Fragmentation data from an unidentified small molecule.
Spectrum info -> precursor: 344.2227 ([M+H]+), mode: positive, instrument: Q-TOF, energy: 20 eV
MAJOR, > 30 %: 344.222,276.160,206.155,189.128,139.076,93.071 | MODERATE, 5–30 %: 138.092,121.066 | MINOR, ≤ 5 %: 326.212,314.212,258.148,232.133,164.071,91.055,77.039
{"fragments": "276.160 C16H22NO3+, 206.155 C13H20NO+, 189.128 C13H17O+, 139.076 C8H11O2+, 138.092 C8H12NO+, 121.066 C8H9O+, 93.071 C7H9+, 91.055 C7H7+", "diagnostic_ions": "91.055 = benzyl/tropylium; 77.039 = phenyl", "formula": "C21H29NO3", "rdbe": "8", "groups": "amide, benzene ring", "smiles": "O=C(NCCc1ccc(OC2CCCC2)cc1)C1CC12CCOCC2"}
